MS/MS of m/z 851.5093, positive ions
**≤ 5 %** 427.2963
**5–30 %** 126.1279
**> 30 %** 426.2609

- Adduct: [2M+H]+
- MolecularFormula: C20H30F3N7
- Tentative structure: Cc1c(N2CCN(C3CCN(C(C)C)CC3)CC2)nn2c(C(F)(F)F)nnc2c1C
- Instrument: Bruker timsTOF Pro 2
- Energy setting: 20/40/60 eV combined
- Collision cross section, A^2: 286.2
